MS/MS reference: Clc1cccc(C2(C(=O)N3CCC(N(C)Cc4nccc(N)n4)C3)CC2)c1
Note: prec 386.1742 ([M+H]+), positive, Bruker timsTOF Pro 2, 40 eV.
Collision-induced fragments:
strong (>30%): 151.032 [C9H8Cl+]
medium (5-30%): 139.099 [C6H11N4+] 115.055 [C9H7+] 220.090 [C13H15ClN+] 116.062 [C9H8+] 248.084 [C14H15ClNO+] 179.027 [C10H8ClO+] 96.056 [C4H6N3+] 222.081 96.045 [C5H6NO+] 386.176 [C20H25ClN5O+] 137.083 [C6H9N4+] 138.091 [C8H12NO+] 123.067 [C5H7N4+] 358.143 [C18H21ClN5O+] 163.099 [C8H11N4+] 191.130
CCS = 183.7
